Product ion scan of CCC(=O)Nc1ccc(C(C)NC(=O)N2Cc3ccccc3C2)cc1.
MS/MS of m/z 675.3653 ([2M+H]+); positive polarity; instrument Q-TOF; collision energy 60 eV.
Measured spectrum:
```text
(118.066 3) <C8H8N+>
(120.081 100) <C8H10N+>
(121.065 3)
(146.061 26) <C9H8NO+>
(163.087 10) <C9H11N2O+>
(176.108 68) <C11H14NO+>
(189.102 4) <C11H13N2O+>
```
Collision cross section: 249.8
